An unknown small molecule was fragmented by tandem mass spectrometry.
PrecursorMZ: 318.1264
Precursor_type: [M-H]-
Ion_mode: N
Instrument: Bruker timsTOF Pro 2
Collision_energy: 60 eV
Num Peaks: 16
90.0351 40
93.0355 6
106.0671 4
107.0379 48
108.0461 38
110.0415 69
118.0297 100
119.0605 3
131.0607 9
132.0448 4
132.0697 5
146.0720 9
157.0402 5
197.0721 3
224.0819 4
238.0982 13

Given [M-H]-, one obtains M = 318.1264 + 1.0073 = 319.1337 Da.
Entry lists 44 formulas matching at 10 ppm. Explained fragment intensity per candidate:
C16H18FN3O3 +1.4 ppm, 100%
C10H19FN7O2P +4.7 ppm, 100%
C16H21N3O2S -5.6 ppm, 100%
C9H15F2N9O2 +6.3 ppm, 99%
C11H21N5O4S +7.1 ppm, 100%
No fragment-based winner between C16H18FN3O3 and C16H21N3O2S; C16H18FN3O3 is assigned (+1.4 ppm, RDBE 9).
Product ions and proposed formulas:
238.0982 C14H12N3O-, loss of C2H5FO2
146.0720 C8H8N3-, loss of C8H9FO3
131.0607 C8H7N2-, loss of C8H10FNO3
118.0297 C7H4NO-, loss of C9H13FN2O2
110.0415 C6H5FN-, loss of C10H12N2O3
107.0379 C6H5NO-, loss of C10H12FN2O2
90.0351 C6H4N-, loss of C10H13FN2O3
Bond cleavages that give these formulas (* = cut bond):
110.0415 *Nc1cc(*)ccc1F
The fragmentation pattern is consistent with Cc1nn(C)c(C)c1C(C)C(=O)Nc1cc(C(=O)O)ccc1F, formula C16H18FN3O3.
